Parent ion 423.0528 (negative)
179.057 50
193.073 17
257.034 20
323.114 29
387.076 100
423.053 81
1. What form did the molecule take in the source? [M+Cl]-
2. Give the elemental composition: C17H16N4O5S
3. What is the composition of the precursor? C17H16ClN4O5S-
4. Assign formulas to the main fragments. 387.076 C17H15N4O5S-; 193.073 C8H9N4O2-; 179.057 C7H7N4O2-
5. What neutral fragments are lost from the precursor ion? ClH (hydrogen chloride) to 387.076
6. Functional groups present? sulfone; phenol; benzene ring; imidazole; pyrimidine; alkyne
7. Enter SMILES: Cn1c(=O)c2c(nc(S(C)(=O)=O)n2C)n(CC#Cc2cccc(O)c2)c1=O
8. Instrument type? Orbitrap ID-X
9. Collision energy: NCE 15/20/60 merged
